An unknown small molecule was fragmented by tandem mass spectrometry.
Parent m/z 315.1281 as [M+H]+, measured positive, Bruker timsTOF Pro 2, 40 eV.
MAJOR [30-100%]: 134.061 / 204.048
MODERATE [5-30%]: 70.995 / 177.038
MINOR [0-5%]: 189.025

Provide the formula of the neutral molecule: C16H18N4OS. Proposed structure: COc1ccc(-c2nc(CNCCn3cccn3)cs2)cc1. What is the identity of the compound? {[2-(4-methoxyphenyl)-1,3-thiazol-4-yl]methyl}[2-(1H-pyrazol-1-yl)ethyl]amine.
